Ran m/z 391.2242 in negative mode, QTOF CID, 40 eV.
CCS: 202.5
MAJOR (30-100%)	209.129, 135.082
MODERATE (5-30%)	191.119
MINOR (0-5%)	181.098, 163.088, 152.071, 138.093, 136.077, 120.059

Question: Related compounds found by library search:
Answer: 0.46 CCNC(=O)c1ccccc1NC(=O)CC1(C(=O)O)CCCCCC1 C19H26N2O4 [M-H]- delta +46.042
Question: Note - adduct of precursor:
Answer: [M+HCOO]-
Question: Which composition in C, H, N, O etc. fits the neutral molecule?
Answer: C20H30N2O3
Question: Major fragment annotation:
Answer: 209.129 C11H17N2O2-; 191.119 C11H15N2O-; 163.088 C9H11N2O-; 135.082 C9H11O-
Question: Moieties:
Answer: amide, benzene ring
Question: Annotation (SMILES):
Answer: CCNC(=O)C1(NC(=O)CCOc2ccc(C(C)C)cc2)CCCC1
